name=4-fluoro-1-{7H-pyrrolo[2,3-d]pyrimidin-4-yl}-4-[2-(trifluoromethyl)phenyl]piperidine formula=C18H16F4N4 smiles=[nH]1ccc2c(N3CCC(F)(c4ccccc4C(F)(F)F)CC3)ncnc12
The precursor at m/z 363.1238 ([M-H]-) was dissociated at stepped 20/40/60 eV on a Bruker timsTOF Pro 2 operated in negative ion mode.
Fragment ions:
mz,I,Ion
363.126,100,C18H15F4N4-
145.052,66,C7H5N4-
343.118,53,C18H14F3N4-
132.043,10,
143.034,3,
118.041,3,C6H4N3-
183.067,2,C10H7N4-
